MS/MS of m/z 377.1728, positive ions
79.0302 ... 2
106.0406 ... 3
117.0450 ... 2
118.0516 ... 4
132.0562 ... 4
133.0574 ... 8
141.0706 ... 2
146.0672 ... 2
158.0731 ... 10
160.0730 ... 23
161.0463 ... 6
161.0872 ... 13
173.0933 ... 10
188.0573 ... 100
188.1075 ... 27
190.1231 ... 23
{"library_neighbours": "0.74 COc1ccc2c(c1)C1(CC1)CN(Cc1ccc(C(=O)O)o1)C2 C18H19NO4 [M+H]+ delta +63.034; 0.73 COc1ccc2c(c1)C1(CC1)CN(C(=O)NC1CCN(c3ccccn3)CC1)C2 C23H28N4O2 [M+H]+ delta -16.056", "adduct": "[M+H]+", "formula": "C20H20N6O2", "precursor_ion": "C20H21N6O2+", "fragments": "190.1231 C12H16NO+; 188.1075 C12H14NO+; 173.0933 C12H13O+; 160.0730 C10H10NO+", "smiles": "n1cccnc1-n1cc(NC(=O)N2Cc3ccc(OC)cc3C3(CC3)C2)cn1", "instrument": "Bruker timsTOF Pro 2", "collision_energy": "40 eV", "ccs": "199.8"}
